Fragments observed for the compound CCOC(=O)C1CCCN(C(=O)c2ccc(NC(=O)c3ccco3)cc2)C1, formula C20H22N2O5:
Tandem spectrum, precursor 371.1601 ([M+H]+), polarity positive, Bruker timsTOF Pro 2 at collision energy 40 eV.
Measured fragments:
STRONG [above 30% of base peak] at m/z 121.0288 [C7H5O2+],214.0506 [C12H8NO3+].
MEDIUM [5-30%] at m/z 95.0134 [C5H3O2+].
WEAK [below 5%] at m/z 93.0339 [C6H5O+].
